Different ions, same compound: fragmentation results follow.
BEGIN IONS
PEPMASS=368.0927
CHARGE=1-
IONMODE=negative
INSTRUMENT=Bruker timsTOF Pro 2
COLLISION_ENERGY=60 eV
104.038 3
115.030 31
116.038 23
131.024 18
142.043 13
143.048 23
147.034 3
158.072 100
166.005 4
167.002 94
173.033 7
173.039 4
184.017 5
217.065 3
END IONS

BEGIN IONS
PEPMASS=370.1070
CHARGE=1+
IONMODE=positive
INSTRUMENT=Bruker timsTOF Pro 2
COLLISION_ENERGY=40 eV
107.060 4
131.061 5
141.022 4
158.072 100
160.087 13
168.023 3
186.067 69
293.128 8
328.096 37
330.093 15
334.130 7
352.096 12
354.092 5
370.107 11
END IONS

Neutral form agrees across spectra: 369.1000 from 368.0927 as [M-H]-; 369.0997 from 370.1070 as [M+H]+.
Q: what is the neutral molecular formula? C18H16ClN5O2
Which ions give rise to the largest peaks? from the [M-H]- precursor, 167.002 C7H4ClN2O-; 166.005 C8H5ClNO-; 158.072 C9H8N3-; 142.043 C7H9ClN-; 131.024 C7H3N2O-
Please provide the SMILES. CC(=O)Nc1ccc(NC(=O)c2cncc(-c3cnn(C)c3)c2)cc1Cl
